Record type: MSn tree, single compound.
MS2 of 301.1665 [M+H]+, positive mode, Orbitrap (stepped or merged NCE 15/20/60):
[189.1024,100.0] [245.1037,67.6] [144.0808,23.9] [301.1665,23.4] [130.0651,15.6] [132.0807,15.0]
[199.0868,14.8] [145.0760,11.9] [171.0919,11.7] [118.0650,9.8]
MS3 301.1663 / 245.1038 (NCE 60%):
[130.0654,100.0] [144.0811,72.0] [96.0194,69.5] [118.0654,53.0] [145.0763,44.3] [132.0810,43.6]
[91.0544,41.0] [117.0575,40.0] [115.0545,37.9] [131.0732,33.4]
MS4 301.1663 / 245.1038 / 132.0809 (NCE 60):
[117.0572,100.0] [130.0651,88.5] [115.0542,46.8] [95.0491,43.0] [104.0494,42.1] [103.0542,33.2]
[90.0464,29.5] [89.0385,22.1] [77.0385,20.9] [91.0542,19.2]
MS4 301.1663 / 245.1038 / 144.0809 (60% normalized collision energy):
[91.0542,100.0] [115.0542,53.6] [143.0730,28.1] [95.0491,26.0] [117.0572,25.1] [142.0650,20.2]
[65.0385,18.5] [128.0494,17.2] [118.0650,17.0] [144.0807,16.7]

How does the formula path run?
C16H21N4O2+, minus C4H8 gives C12H13N4O2+, minus C3H3N3O2 gives C9H10N+
C16H21N4O2+, minus C4H8 gives C12H13N4O2+, minus C2H3N3O2 gives C10H10N+
Question: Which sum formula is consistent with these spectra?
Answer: C16H20N4O2
Question: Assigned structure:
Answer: CC(C)(C)n1cc(C(=O)N2CC(CO)c3ccccc32)nn1
